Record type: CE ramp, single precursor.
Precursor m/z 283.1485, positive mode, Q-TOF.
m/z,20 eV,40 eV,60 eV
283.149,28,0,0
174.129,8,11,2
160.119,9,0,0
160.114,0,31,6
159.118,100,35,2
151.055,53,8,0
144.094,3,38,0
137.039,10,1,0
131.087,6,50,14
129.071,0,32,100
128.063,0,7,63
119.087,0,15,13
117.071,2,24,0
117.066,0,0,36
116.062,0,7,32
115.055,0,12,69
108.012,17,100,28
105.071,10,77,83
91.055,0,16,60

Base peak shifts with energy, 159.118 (C12H15+) first, then 129.071 (C10H9+) at the top of the ramp.
Ionization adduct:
[M+H]+
Formula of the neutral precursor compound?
C14H22N2O2S
Record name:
N,N,2-trimethyl-4-(2-methylphenyl)pyrrolidine-1-sulfonamide
Write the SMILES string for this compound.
Cc1ccccc1C1CC(C)N(S(=O)(=O)N(C)C)C1
